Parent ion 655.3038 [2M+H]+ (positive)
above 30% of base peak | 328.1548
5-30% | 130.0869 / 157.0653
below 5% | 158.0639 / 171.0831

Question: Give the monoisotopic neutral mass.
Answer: 327.1471
Question: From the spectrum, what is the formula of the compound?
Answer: C19H21NO4
Question: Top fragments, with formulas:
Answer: 328.1548 C19H22NO4+; 157.0653 C11H9O+; 130.0869 C6H12NO2+
Question: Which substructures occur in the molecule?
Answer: carboxylic acid, amide, benzene ring, pyrrolidine, furan
Question: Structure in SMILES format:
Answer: CC1(C(=O)O)CCN(C(=O)CCc2ccc(-c3ccccc3)o2)C1
Question: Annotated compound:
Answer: 3-methyl-1-[3-(5-phenylfuran-2-yl)propanoyl]pyrrolidine-3-carboxylic acid
Question: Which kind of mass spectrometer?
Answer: Bruker timsTOF Pro 2
Question: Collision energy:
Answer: 20/40/60 eV combined
Question: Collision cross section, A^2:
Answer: 250.2
